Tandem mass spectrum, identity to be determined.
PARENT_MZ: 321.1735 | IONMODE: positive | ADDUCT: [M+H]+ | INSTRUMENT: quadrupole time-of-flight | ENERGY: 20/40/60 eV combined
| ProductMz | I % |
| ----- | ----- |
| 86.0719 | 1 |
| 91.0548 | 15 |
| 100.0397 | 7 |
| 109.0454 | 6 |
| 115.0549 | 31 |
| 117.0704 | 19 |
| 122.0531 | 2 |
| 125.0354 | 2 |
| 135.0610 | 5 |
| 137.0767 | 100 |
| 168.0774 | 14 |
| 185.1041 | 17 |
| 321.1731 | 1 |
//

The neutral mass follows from [M+H]+ as 321.1735 - 1.0073 = 320.1662 Da.
We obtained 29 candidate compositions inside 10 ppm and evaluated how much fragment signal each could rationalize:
C13H22F2N4O3 +0.7 ppm, 75%
C16H21FN4O2 +4.3 ppm, 100%
C13H25FN4O2S -6.3 ppm, 75%
C11H19F3N8 -7.0 ppm, 67%
C21H21FN2 -8.3 ppm, 81%
Only C16H21FN4O2 explains m/z 185.1041, assigning it to C7H13N4O2+; C21H21FN2 does not.
Final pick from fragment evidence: C16H21FN4O2, at +4.3 ppm, RDBE 8.
Observed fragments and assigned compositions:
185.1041 C7H13N4O2+, loss of C9H9F
168.0774 C7H10N3O2+, loss of C9H12FN
137.0767 C9H10F+, loss of C7H12N4O2
117.0704 C9H9+, loss of C7H13FN4O2
91.0548 C7H7+, loss of C9H15FN4O2; benzyl/tropylium
Observed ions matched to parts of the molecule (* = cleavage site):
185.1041 *NC(=O)CCc1nc(N(C)C)no1
168.0774 *C(=O)CCc1nc(N(C)C)no1
137.0767 *C(C)c1ccc(C)c(F)c1
117.0704 *c1cc(C(*)C)ccc1C
Hit: 3-[3-(dimethylamino)-1,2,4-oxadiazol-5-yl]-N-[(1R)-1-(3-fluoro-4-methylphenyl)ethyl]propanamide, C16H21FN4O2, Cc1ccc(C(C)NC(=O)CCc2nc(N(C)C)no2)cc1F
